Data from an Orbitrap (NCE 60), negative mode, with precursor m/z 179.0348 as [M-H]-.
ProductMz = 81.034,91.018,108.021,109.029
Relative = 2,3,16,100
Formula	C9H8O4
Fragments	109.029 C6H5O2-, 108.021 C6H4O2-
Groups	carboxylic acid; benzene ring
Smiles	O=C(O)C1COc2ccccc2O1
